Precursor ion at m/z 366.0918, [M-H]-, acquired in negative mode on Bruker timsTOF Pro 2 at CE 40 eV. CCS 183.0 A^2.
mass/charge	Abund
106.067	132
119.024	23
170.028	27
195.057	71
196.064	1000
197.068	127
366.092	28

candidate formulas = C19H17N3O3S (0.0 ppm), C15H21F3NO2PS (+2.2 ppm), C19H20ClF2NS (+4.8 ppm); 117 CHNOPSFCl formulas within 10 ppm
formula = C19H17N3O3S
fragments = 196.064 C12H8N2O-; 195.057 C12H7N2O-; 106.067 C7H8N-
groups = amide, aniline nitrogen, sulfonamide, benzene ring, pyridine
smiles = Cc1ccc(NS(=O)(=O)c2cccc(C(=O)Nc3cccnc3)c2)cc1
